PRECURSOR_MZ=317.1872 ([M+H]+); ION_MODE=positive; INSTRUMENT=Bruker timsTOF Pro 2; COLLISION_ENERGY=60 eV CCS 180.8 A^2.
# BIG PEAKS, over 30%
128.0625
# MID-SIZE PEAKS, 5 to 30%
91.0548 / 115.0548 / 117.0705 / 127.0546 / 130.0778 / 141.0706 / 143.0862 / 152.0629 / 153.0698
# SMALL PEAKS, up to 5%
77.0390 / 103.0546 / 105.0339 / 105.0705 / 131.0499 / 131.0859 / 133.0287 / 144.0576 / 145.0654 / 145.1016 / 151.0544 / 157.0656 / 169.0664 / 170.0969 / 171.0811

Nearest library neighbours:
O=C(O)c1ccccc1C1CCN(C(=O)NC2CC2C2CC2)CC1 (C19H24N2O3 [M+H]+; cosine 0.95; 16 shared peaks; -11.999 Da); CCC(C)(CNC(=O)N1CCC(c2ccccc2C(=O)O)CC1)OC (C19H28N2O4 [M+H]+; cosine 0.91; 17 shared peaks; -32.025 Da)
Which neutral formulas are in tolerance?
C16H29O4P (-1.3 ppm), C18H24N2O3 (+3.9 ppm), C13H22F2N6O (-7.6 ppm); 26 CHNOPSFCl formulas within 10 ppm
Molecular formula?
C18H24N2O3
Interpreted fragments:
143.0862 C11H11+, 128.0625 C10H8+, 127.0546 C10H7+, 117.0705 C9H9+, 115.0548 C9H7+
Which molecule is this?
2-(1-{[(2-methylcyclopropyl)methyl]carbamoyl}piperidin-4-yl)benzoic acid
Structure, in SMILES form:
CC1CC1CNC(=O)N1CCC(c2ccccc2C(=O)O)CC1
